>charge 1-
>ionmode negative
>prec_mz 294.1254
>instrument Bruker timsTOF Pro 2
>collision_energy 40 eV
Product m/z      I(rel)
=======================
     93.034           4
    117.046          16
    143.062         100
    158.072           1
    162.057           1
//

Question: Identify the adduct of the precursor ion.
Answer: [M-H]-
Question: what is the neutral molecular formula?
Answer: C17H17N3O2
Question: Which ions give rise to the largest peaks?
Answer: 143.062 C9H7N2-, 117.046 C7H5N2-, 93.034 C6H5O-
Question: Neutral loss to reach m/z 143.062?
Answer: C8H9NO2
Question: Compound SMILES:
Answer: COc1ccccc1C(=O)NC(C)c1nc2ccccc2[nH]1
